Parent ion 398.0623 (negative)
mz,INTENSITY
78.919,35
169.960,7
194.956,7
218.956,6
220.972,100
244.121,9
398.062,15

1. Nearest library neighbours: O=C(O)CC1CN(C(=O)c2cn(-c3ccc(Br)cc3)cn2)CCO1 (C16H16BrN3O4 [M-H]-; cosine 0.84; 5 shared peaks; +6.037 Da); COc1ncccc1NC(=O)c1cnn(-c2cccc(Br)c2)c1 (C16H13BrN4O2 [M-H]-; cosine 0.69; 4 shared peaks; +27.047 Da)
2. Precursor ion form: [M-H]-
3. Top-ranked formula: C18H18BrN5O
4. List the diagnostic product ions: 78.919 = bromide
5. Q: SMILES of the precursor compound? Cc1cnn(CC2CC2)c1NC(=O)c1cn(-c2ccc(Br)cc2)cn1
6. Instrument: Bruker timsTOF Pro 2
7. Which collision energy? 40 eV
8. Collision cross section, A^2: 199.3
